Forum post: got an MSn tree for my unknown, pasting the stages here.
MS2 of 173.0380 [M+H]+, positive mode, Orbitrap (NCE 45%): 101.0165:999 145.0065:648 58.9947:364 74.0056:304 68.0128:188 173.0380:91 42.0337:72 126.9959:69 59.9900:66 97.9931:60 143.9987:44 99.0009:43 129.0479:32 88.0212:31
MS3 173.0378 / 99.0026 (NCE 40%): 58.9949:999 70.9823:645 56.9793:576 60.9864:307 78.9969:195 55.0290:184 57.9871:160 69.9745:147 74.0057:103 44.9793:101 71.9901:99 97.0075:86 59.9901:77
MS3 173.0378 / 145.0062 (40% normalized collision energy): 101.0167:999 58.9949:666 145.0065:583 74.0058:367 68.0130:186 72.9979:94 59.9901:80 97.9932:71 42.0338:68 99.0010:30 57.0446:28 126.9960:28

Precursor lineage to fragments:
C6H9N2O2S+, minus C2H4 gives C4H5N2O2S+
- Proposed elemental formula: C6H8N2O2S
- Canonical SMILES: CCNc1ncc(C(=O)O)s1
